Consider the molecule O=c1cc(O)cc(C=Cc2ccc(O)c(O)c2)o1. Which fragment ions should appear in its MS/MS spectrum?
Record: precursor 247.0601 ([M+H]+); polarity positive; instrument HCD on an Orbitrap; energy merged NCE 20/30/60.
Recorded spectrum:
68.9969,54 115.0541,15 135.0440,19 145.0648,14 155.0490,29 159.0066,18 163.0391,80 168.9913,10 173.0599,12 183.0444,15 187.0018,16 201.0549,31 219.0656,15 247.0605,100
